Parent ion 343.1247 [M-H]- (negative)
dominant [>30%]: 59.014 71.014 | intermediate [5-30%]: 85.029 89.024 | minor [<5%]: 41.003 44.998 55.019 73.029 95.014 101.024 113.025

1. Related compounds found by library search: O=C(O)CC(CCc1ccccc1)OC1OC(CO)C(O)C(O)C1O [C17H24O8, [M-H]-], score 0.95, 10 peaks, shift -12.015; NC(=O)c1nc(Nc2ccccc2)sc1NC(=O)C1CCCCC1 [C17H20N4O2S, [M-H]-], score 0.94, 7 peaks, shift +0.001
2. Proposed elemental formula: C12H24O11
3. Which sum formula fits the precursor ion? C12H23O11-
4. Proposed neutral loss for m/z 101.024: C8H18O8
5. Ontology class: Fatty acyl glycosides
6. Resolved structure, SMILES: OCC(O)C(O)C(OC1OC(CO)C(O)C(O)C1O)C(O)CO
7. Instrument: Orbitrap ID-X
8. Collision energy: NCE 60
